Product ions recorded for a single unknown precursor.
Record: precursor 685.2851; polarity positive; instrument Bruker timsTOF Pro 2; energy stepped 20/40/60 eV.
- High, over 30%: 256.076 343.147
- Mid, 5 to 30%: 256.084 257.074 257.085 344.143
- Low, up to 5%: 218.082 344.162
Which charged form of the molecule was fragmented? [2M+H]+
Neutral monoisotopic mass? 342.1380
Molecular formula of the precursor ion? C38H39F2N4O6+
Molecular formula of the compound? C19H19FN2O3
double_bond_equivalents: 11
Which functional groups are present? amide; benzene ring; morpholine; aryl fluoride
Annotated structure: Cc1c(F)cccc1NC(=O)c1ccc(C(=O)N2CCOCC2)cc1
Identify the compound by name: N-(3-fluoro-2-methylphenyl)-4-(morpholine-4-carbonyl)benzamide
